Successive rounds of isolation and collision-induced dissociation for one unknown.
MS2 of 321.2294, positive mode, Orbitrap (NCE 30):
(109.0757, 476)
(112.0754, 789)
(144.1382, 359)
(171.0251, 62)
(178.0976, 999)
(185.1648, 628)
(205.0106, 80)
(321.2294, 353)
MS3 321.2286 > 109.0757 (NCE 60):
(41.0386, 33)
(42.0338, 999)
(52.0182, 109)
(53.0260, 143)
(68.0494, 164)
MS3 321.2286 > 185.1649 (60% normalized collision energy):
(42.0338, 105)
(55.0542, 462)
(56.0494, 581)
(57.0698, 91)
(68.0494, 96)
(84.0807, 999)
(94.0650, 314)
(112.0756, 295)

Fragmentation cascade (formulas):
C17H29N4O2+ -(C11H20N2O2)-> C6H9N2+
C17H29N4O2+ -(C7H8N2O)-> C10H21N2O+
Question: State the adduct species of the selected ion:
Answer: [M+H]+
Question: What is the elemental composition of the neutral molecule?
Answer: C17H28N4O2
Question: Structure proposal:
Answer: c1(CC(=O)N2CCC(C(=O)NCC(C)C)CC2)c(C)n[nH]c1C
